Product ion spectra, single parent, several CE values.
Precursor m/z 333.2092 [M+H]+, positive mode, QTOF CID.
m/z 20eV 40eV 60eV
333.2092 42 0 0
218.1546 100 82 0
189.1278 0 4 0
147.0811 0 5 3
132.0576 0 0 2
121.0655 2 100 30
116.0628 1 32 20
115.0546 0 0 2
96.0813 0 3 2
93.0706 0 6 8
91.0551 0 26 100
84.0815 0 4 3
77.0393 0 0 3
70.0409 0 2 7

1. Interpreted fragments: 218.1546 C14H20NO+, 121.0655 C8H9O+, 116.0628 C4H7FN3+
2. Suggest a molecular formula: C18H25FN4O
3. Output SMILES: COc1ccccc1C1CCC(C)CN1Cc1ncnn1CCF
